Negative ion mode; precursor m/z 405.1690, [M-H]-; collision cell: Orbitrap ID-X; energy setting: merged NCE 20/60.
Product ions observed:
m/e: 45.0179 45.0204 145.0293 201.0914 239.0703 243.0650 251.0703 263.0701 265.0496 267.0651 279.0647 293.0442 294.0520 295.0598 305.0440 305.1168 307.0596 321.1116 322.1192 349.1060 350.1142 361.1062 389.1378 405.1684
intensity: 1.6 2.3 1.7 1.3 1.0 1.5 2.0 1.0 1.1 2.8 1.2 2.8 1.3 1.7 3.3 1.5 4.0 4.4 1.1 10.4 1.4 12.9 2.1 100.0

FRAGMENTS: 349.1060 C21H17O5-, 321.1116 C20H17O4-
NEUTRAL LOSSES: C4H8 (butene) to 349.1060
FORMULA: C25H26O5
RDBE: 13
CLASS: Isoflavonoids / Isoflav-2-enes
SMILES: CC(C)=CCc1cc(-c2coc3c(CC=C(C)C)c(O)cc(O)c3c2=O)ccc1O
NAME: isolupalbigenin
REPORTED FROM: Lupinus luteus, Ulex parviflorus, Ulex airensis, Erythrina vogelii, among others
